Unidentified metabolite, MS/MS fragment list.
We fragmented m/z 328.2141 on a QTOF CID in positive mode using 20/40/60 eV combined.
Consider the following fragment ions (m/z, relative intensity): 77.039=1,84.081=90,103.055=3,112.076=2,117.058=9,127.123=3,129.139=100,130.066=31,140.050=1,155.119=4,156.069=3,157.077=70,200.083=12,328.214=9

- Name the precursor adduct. [M+H]+
- Give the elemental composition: C18H25N5O
- Substructures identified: tertiary amine, urea, benzene ring, piperidine, pyrazole
- Top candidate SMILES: CN(C)C1CCCN(C(=O)NCc2ccccc2-n2cccn2)C1
